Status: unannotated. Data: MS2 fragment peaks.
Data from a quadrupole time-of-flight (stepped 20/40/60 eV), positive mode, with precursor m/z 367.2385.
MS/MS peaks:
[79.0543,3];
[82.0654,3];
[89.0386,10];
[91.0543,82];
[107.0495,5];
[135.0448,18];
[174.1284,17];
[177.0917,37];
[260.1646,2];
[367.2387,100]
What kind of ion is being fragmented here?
[M+H]+
MONOISOTOPIC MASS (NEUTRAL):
366.2307
Fragment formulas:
177.0917 C11H13O2+, 174.1284 C12H16N+, 135.0448 C8H7O2+, 107.0495 C7H7O+, 91.0543 C7H7+, 89.0386 C7H5+, 82.0654 C5H8N+
What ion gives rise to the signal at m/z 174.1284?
C12H16N+
List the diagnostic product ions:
91.0543 = benzyl/tropylium
So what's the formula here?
C23H30N2O2
What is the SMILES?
CC(C)OCc1ccc(C(=O)NC2CCN(Cc3ccccc3)CC2)cc1
Chemical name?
N-(1-benzylpiperidin-4-yl)-4-[(propan-2-yloxy)methyl]benzamide
